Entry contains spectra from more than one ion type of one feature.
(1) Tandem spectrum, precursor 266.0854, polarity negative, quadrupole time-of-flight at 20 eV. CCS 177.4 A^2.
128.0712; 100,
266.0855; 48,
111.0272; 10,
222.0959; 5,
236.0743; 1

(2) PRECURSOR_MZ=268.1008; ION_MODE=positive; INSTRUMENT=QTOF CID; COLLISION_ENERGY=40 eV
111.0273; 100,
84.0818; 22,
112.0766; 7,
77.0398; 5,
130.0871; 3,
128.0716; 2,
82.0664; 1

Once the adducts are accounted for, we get 267.0927 from 266.0854 as [M-H]-, 267.0935 from 268.1008 as [M+H]+.
{"formula": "C13H17NO3S", "fragments": "from the [M-H]- precursor, 222.0959 C12H16NOS-; 128.0712 C6H10NO2-; 111.0272 C6H7S-", "smiles": "CC(C(=O)N1CCC(C)(C(=O)O)C1)c1cccs1", "name": "3-methyl-1-[2-(thiophen-2-yl)propanoyl]pyrrolidine-3-carboxylic acid"}
